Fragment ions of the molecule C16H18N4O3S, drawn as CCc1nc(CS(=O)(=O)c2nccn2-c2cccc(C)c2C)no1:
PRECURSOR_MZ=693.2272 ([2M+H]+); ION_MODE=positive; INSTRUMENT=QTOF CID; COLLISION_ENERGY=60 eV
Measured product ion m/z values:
# Peak m/z	Abundance	Annotation
173.108	32	C11H13N2+
189.049	12	C10H9N2S+
219.059	62	C11H11N2OS+
237.069	100	C11H13N2O2S+
283.156	8
291.091	11	C13H15N4O2S+
